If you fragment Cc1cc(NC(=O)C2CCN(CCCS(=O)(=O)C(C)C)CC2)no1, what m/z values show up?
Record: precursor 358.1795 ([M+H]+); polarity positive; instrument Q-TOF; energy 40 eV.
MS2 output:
222.1243 100 C11H16N3O2+
107.0166 98 C3H7O2S+
124.1126 52 C8H14N+
260.1322 46 C12H22NO3S+
152.1077 33 C9H14NO+
218.0854 21 C9H16NO3S+
250.1558 19 C13H20N3O2+
96.0813 13 C6H10N+
232.1372 10 C11H22NO2S+
208.1086 9 C10H14N3O2+
316.1337 9 C13H22N3O4S+
CCS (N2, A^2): 187.5
